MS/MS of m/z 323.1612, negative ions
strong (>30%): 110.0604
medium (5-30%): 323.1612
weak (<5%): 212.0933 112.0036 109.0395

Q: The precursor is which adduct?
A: [M-H]-
Q: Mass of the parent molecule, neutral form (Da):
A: 324.1685
Q: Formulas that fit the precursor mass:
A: C16H24N2O5 (-0.1 ppm), C17H20N6O (-4.3 ppm), C9H21FN8O4 (+4.6 ppm), C20H24N2S (+7.6 ppm); 35 CHNOPSFCl formulas within 10 ppm
Q: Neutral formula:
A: C16H24N2O5
Q: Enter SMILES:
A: n1oc(C(C)C)cc1C(=O)NC1(C(=O)O)CC(OCC)C1(C)C
Q: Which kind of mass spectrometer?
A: Bruker timsTOF Pro 2
Q: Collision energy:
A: stepped 20/40/60 eV
Q: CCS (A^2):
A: 188.1
